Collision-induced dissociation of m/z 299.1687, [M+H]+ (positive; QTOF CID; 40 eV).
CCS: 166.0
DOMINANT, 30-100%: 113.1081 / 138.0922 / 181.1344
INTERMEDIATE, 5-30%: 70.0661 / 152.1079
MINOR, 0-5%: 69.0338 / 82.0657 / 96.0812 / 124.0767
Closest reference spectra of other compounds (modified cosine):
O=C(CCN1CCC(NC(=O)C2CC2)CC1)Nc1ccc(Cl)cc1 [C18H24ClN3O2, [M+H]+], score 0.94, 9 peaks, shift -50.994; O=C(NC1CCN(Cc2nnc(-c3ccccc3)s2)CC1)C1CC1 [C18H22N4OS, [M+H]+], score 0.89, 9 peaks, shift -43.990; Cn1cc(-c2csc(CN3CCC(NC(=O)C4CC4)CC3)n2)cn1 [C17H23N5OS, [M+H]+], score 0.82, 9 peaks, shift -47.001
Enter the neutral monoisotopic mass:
298.1605
Candidate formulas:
C9H26N6OS2 (+1.6 ppm), C14H20F2N4O (+3.0 ppm), C14H23FN4S (-4.4 ppm); 22 CHNOPSFCl formulas within 10 ppm
Neutral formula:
C14H20F2N4O
Functional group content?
amide; tertiary amine; piperidine; imidazole
Which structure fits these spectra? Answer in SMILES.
O=C(NC1CCN(Cc2nccn2C(F)F)CC1)C1CC1
